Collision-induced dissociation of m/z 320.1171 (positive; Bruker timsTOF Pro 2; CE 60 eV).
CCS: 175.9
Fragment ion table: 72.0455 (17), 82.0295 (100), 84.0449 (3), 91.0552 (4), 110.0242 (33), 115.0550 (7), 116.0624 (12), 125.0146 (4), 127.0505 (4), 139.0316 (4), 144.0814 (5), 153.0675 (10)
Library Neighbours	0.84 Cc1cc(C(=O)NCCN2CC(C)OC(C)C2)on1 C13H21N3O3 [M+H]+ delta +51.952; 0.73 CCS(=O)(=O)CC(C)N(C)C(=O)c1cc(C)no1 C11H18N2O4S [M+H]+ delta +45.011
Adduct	[M+H]+
Candidate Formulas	C9H20F2N3O5P (-3.3 ppm), C16H18ClN3O2 (+3.4 ppm), C13H22ClN3O2S (-7.2 ppm); 52 CHNOPSFCl formulas within 10 ppm
Formula	C16H18ClN3O2
Rdbe	9
Groups	amide, tertiary amine, benzene ring, aryl chloride
Smiles	Cc1cc(C(=O)NCCN2CCc3c(Cl)cccc3C2)on1
